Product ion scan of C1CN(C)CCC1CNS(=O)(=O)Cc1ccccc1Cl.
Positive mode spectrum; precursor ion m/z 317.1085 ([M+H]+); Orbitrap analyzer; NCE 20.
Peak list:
112.112	9
125.015	10
317.108	100
